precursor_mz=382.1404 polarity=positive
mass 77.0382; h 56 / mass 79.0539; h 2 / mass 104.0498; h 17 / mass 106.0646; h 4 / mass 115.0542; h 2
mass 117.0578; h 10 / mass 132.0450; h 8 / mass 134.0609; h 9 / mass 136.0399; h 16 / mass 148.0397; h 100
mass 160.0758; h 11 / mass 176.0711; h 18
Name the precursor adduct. [M+H]+. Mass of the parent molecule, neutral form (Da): 381.1325. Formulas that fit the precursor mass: C20H19N3O5 (+1.7 ppm), C11H24N7O4PS (-4.4 ppm), C14H28N3O3PS2 (+5.6 ppm), C16H25ClFNO6 (-6.1 ppm); 116 CHNOPSFCl formulas within 10 ppm. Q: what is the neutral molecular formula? C20H19N3O5. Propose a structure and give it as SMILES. NC(=O)C1CN(C(=O)CCCn2c(=O)oc3ccccc32)c2ccccc2O1. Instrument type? Bruker timsTOF Pro 2. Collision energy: 60 eV. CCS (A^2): 185.3.
